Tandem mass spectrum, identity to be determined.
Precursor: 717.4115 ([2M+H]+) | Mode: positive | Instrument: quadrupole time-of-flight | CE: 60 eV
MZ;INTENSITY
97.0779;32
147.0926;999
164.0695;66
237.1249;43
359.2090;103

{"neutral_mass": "358.2005", "precursor_ion": "C38H53N8O6+", "fragments": "359.2090 C19H27N4O3+; 237.1249 C12H17N2O3+; 164.0695 C9H10NO2+; 147.0926 C9H11N2+; 97.0779 C5H9N2+", "formula": "C19H26N4O3", "rdbe": "9", "groups": "amide, methoxy, pyridine, pyrrolidine, imidazole", "smiles": "COC1CC(c2nc(C)c(C)[nH]2)N(C(=O)c2cc(O)nc(C(C)C)c2)C1"}
